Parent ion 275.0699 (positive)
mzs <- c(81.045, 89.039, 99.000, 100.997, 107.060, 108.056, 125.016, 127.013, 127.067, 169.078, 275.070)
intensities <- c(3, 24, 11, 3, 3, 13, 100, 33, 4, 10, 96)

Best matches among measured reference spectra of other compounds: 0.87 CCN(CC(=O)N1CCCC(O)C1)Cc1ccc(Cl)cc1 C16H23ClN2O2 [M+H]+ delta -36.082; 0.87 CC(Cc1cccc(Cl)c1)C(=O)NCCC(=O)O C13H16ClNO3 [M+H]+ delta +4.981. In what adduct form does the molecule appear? [M+H]+. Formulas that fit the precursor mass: C9H20FO2PS2 (0.0 ppm), C13H11ClN4O (+1.8 ppm), C7H16Cl2N4O3 (+9.8 ppm); 47 CHNOPSFCl formulas within 10 ppm. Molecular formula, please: C13H11ClN4O. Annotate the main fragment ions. 125.016 C7H6Cl+; 89.039 C7H5+. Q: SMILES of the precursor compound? Cn1ncc2c(=O)n(Cc3cccc(Cl)c3)cnc21. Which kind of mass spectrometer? Bruker timsTOF Pro 2. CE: stepped 20/40/60 eV. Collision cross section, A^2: 165.0.
